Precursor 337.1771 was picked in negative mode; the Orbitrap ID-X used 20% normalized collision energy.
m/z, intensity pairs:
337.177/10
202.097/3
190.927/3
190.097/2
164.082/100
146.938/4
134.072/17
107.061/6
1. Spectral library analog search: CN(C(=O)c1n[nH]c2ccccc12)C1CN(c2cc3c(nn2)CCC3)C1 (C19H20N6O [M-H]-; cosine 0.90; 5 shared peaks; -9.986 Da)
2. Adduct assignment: [M-H]-
3. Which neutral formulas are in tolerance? C16H32FO2PS (-0.3 ppm), C18H22N6O (-3.3 ppm), C10H24ClFN10 (-4.2 ppm); 19 CHNOPSFCl formulas within 5 ppm
4. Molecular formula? C18H22N6O
5. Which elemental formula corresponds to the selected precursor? C18H21N6O-
6. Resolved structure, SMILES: CN(C(=O)c1cc(C2CC2)[nH]n1)C1CN(c2cc3c(nn2)CCC3)C1
